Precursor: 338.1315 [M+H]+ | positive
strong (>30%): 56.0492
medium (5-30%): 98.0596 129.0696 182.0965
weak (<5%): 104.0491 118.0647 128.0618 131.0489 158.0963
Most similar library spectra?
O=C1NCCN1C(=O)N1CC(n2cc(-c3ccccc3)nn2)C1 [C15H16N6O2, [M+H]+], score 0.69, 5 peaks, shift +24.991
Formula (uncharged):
C19H19N3OS
Main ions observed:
129.0696 C10H9+; 98.0596 C5H8NO+; 56.0492 C3H6N+
Which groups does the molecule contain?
amide, benzene ring
Assigned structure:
CC1=C(C(=O)Nc2ccccc2)C(c2ccccc2)NC(=S)N1C
Exam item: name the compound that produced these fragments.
1,6-dimethyl-N,4-diphenyl-2-thioxo-1,2,3,4-tetrahydropyrimidine-5-carboxamide
Instrument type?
Orbitrap ID-X
Energy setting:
NCE 60
